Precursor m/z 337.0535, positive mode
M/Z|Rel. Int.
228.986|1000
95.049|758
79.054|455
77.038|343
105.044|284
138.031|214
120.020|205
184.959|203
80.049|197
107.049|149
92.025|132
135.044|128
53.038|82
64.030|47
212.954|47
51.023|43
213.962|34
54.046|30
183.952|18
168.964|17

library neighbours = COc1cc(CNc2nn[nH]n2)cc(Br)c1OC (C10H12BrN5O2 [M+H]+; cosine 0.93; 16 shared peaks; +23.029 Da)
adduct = [M+H]+
formula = C15H17BrN2O2
fragments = 228.986 C9H10BrO2+; 212.954 C8H6BrO2+; 184.959 C7H6BrO+; 135.044 C8H7O2+; 107.049 C7H7O+; 105.044 C6H5N2+; 80.049 C5H6N+; 77.038 C6H5+
groups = methoxy; secondary amine; benzene ring; pyridine; aryl bromide
smiles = Brc1cc(CNCc2ccncc2)cc(OC)c1OC
name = N-(3-bromo-4,5-dimethoxybenzyl)-N-(4-pyridinylmethyl)amine
instrument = Orbitrap ID-X
collision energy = 60% (normalized)
